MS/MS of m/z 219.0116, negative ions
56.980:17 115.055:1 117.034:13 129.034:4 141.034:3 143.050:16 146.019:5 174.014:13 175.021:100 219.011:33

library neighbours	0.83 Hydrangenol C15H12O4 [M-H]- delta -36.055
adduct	[M-H]-
candidate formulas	C11H8O3S (-2.4 ppm), C6H8F4O2S (+3.5 ppm), C9H2F2N4O (-3.6 ppm); 10 CHNOPSFCl formulas within 5 ppm
formula	C11H8O3S
precursor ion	C11H7O3S-
fragments	175.021 C10H7OS-, 174.014 C10H6OS-, 146.019 C9H6S-
smiles	O=C(O)c1ccc(-c2ccc(O)cc2)s1
instrument	Orbitrap ID-X
collision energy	NCE 20/30/60 merged
